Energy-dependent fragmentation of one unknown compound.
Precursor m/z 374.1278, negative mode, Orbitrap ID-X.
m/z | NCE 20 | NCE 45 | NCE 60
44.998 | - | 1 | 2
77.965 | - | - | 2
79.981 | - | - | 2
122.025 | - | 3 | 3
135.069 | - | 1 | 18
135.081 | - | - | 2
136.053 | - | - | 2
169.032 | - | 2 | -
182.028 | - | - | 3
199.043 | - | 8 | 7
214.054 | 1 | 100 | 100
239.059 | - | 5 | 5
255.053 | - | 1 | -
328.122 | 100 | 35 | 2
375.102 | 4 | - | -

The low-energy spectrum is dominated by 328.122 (C15H22NO5S-), the high-energy spectrum by 214.054 (C9H12NO3S-).
1. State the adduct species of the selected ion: [M+HCOO]-
2. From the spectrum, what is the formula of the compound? C15H23NO5S
3. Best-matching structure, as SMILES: COc1cc(C)c(C)cc1S(=O)(=O)NCC1(O)CCOCC1
